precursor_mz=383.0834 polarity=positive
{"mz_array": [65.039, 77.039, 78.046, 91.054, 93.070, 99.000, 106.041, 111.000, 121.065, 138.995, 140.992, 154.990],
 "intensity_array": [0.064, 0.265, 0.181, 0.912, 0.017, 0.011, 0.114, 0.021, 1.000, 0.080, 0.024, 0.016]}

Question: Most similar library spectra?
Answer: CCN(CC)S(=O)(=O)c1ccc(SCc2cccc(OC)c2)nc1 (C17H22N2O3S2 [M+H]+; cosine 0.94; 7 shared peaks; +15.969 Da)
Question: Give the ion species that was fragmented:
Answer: [M+H]+
Question: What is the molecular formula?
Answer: C17H19ClN2O4S
Question: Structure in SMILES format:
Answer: COc1cccc(CNC(=O)c2cc(S(=O)(=O)N(C)C)ccc2Cl)c1
Question: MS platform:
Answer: Bruker timsTOF Pro 2
Question: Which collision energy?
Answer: 60 eV
Question: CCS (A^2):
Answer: 191.1
